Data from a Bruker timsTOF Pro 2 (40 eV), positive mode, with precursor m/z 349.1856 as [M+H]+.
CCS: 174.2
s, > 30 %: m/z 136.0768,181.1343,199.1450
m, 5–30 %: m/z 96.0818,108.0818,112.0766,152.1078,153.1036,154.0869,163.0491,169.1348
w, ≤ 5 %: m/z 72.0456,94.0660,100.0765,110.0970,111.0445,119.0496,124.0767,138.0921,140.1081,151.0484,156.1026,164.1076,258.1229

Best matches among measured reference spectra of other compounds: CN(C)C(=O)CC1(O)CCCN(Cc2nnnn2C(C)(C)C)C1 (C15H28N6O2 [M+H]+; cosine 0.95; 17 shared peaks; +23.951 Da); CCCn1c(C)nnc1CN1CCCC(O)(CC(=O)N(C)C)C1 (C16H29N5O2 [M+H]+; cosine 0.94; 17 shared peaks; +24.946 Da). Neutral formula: C15H23F3N4O2. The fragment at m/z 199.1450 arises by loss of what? C5H5F3N2. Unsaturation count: 5. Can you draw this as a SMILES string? CN(C)C(=O)CC1(O)CCCN(Cc2nccn2CC(F)(F)F)C1.
